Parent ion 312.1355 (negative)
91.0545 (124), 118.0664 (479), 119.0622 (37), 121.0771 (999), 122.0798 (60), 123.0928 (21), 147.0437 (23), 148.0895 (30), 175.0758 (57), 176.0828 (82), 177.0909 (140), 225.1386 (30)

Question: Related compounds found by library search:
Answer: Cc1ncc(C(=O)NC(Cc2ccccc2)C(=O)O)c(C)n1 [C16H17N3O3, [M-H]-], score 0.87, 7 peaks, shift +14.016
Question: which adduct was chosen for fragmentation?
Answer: [M-H]-
Question: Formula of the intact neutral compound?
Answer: C17H19N3O3
Question: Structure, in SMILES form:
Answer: CCc1nnc(C)cc1C(=O)NC(Cc1ccccc1)C(=O)O
Question: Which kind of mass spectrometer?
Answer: Bruker timsTOF Pro 2
Question: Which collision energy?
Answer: 40 eV
Question: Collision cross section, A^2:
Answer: 186.7
